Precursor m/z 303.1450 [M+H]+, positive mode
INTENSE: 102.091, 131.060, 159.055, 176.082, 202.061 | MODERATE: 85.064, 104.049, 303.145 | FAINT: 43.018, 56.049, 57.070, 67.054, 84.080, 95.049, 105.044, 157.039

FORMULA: C15H18N4O3
FRAGMENTS: 176.082 C9H10N3O+; 159.055 C9H7N2O+; 131.060 C8H7N2+
SMILES: O=C(NCc1nccnc1-c1ccoc1)NCC1CCCO1
INSTRUMENT: Orbitrap ID-X
COLLISION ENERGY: stepped or merged NCE 15/20/60
